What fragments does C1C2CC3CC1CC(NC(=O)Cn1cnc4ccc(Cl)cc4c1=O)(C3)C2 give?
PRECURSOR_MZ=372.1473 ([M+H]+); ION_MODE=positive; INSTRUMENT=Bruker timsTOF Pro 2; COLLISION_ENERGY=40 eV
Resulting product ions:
strong (over 30%): [135.1175 [C10H15+]	372.1478 [C20H23ClN3O2+]]
medium (5 to 30%): [150.1286 [C10H16N+]	181.0169 [C8H6ClN2O+]]
weak (up to 5%): [79.0557 [C6H7+]	93.0709 [C7H9+]	107.0864 [C8H11+]	192.1387 [C12H18NO+]]
